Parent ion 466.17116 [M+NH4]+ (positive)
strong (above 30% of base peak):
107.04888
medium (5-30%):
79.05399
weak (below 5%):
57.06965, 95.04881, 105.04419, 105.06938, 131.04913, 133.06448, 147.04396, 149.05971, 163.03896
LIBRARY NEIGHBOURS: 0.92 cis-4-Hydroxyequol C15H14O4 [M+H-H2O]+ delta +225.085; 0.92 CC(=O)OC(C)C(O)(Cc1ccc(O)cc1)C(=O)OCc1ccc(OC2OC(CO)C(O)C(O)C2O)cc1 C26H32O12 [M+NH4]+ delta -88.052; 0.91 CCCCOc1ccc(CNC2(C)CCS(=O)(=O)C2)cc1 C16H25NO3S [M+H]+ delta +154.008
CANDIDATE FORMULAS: C22H24O10 (+0.9 ppm), C15H27ClF2N4O5S (+3.3 ppm), C24H30ClO2PS (-4.3 ppm); 147 CHNOPSFCl formulas within 5 ppm
FORMULA: C22H24O10
DIAGNOSTIC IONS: 163.03896 = caffeoyl acylium
CLASS: Carbohydrates and carbohydrate conjugates
NP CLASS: Shikimates and Phenylpropanoids / Phenylpropanoids (C6-C3) / Cinnamic acids and derivatives
GROUPS: ester; phenol; alcohol; glycoside; benzene ring
SMILES: O=C(C=Cc1ccc(O)c(O)c1)OCc1ccccc1OC1OC(CO)C(O)C(O)C1O
NAME: populoside
REPORTED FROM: Populus ussuriensis, Populus suaveolens, Populus grandidentata
INSTRUMENT: Orbitrap ID-X
COLLISION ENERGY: 60% (normalized)
